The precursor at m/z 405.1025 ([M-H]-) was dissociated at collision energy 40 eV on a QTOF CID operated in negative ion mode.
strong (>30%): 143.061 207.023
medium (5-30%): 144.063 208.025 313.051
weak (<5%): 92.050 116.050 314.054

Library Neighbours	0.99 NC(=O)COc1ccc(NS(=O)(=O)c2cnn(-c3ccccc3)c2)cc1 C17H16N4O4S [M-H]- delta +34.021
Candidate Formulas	C21H18N4O3S (-0.5 ppm), C11H16F2N10O3S (+0.5 ppm), C12H20FN8O3PS (-0.7 ppm), C28H19ClO (-6.6 ppm); 208 CHNOPSFCl formulas within 10 ppm
Formula	C21H18N4O3S
Groups	aniline nitrogen, sulfonamide, benzene ring, pyridine, pyrazole
Smiles	c1cccc(-n2cc(S(=O)(=O)Nc3ccc(OCc4ccncc4)cc3)cn2)c1
